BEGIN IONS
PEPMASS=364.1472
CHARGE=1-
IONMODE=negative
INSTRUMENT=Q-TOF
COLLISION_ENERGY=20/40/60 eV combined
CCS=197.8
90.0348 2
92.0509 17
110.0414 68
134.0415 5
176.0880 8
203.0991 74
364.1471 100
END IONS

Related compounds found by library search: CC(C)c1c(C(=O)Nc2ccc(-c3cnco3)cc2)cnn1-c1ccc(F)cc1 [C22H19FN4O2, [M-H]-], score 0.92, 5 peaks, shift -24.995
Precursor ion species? [M-H]-
Formula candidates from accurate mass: C21H20FN3O2 (+1.4 ppm), C14H28N3O4PS (+1.8 ppm), C11H21F2N9OS (-3.6 ppm); 74 CHNOPSFCl formulas within 10 ppm
What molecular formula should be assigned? C21H20FN3O2
Propose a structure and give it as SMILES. CC(C)c1c(C(=O)Nc2ccc3c(c2)COC3)cnn1-c1ccc(F)cc1
